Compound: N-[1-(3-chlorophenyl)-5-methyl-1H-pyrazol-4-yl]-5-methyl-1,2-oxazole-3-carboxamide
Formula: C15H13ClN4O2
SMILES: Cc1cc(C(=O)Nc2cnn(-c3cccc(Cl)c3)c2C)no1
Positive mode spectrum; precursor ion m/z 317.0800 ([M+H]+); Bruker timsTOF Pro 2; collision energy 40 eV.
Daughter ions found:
110.024:153 111.000:122 152.026:443 156.069:196 164.027:219 171.080:143 172.087:150 179.037:141 191.036:183 199.074:394 206.048:115 234.043:999
CCS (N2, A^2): 177.8
